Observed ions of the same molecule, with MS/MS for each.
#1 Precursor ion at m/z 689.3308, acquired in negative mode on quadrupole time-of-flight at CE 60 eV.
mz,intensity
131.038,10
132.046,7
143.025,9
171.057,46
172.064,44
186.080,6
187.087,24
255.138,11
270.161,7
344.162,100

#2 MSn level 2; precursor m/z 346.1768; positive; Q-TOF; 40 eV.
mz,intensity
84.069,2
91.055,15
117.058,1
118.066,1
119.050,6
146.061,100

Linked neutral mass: 345.1690 from 689.3308 as [2M-H]-, 345.1695 from 346.1768 as [M+H]+
{"formula": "C18H23N3O4", "fragments": "from the [M+H]+ precursor, 146.061 C9H8NO+; 119.050 C8H7O+; 91.055 C7H7+", "smiles": "COc1ccc(CN2CCN(C3(C(=O)O)CCOC3)CC2)cc1C#N"}
